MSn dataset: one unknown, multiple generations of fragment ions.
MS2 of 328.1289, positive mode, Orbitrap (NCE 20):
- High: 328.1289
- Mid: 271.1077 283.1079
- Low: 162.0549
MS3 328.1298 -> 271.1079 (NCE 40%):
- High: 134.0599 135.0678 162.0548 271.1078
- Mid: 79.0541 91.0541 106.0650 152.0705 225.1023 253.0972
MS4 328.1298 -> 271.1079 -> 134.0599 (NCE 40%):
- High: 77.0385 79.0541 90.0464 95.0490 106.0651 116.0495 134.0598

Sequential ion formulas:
C17H18N3O4+ -(C2H3NO)-> C15H15N2O3+ -(C7H7NO2)-> C8H8NO+
Name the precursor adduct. [M+H]+. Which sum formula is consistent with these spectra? C17H17N3O4. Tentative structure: NC(=O)COc1ccc(NC(=O)c2cc(C3CC3)[nH]c(=O)c2)cc1.
